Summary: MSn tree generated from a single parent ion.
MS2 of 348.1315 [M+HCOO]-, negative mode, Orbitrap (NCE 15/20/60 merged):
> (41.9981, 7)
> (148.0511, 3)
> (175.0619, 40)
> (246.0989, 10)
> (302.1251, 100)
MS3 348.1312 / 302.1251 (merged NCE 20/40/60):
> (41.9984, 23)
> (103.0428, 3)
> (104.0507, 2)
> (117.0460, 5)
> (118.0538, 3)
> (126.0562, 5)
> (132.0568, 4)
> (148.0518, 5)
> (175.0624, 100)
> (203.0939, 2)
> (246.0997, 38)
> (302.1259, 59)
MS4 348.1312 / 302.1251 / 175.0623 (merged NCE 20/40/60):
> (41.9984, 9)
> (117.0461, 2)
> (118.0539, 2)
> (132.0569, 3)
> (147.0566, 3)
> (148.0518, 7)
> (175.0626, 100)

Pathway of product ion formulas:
C15H18N5O5-, minus CH2O2 gives C14H16N5O3-, minus C6H9NO2 gives C8H7N4O-
Molecular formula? C14H17N5O3
Elucidated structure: CCC(=O)NC(C)C(=O)Nc1cccc(-c2n[nH]c(=O)[nH]2)c1
